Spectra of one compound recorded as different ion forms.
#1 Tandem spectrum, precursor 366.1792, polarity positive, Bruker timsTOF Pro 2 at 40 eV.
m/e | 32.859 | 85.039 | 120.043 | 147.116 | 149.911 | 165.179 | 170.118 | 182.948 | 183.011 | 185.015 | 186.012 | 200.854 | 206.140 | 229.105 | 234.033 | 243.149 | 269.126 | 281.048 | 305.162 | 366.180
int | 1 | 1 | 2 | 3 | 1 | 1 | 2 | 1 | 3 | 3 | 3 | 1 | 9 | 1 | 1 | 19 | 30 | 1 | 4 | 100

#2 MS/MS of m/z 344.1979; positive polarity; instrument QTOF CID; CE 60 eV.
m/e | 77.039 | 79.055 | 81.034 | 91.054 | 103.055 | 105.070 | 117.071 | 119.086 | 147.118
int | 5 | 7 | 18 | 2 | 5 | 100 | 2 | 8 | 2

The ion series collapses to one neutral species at 343.1900 from 366.1792 as [M+Na]+, 343.1906 from 344.1979 as [M+H]+.
Formula	C19H25N3O3
Fragments	from the [M+Na]+ precursor, 269.126 C14H18N2NaO2+
Name	2-({[(furan-2-yl)methyl]carbamoyl}amino)-N-[2-methyl-2-(3-methylphenyl)propyl]acetamide
Smiles	Cc1cccc(C(C)(C)CNC(=O)CNC(=O)NCc2ccco2)c1
